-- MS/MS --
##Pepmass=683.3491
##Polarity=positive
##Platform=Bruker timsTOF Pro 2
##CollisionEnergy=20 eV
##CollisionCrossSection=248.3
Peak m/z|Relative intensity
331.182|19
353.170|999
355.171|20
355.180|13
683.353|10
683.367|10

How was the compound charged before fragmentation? [2M+Na]+
Based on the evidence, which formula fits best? C16H22N6O2
What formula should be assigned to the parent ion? C32H44N12NaO4+
